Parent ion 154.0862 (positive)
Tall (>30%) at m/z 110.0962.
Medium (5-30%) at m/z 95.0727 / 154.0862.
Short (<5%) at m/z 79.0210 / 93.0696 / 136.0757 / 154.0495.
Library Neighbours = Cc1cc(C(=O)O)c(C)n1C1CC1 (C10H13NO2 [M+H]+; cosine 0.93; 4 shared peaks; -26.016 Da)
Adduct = [M+H]+
Neutral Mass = 153.0790
Formula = C8H11NO2
Neutral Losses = H2O (water) to 136.0757, CO2 (carbon dioxide) to 110.0962
Smiles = Cc1cc(C(=O)O)c(C)n1C
Instrument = Orbitrap ID-X
Collision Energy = NCE 20
